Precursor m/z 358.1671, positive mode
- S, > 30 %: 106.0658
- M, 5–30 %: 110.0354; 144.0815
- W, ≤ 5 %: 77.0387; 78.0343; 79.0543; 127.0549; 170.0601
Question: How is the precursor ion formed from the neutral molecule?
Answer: [M+H]+
Question: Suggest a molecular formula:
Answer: C21H19N5O
Question: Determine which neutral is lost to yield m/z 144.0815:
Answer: C11H10N4O
Question: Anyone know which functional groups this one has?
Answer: urea; benzene ring; pyridine; pyrazole
Question: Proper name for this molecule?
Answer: 1-(naphthalen-1-yl)-3-{1-[2-(pyridin-4-yl)ethyl]-1H-pyrazol-3-yl}urea
Question: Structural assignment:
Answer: c1ccc2c(NC(=O)Nc3ccn(CCc4ccncc4)n3)cccc2c1
Question: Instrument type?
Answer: Bruker timsTOF Pro 2
Question: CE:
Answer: 40 eV
Question: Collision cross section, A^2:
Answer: 180.2
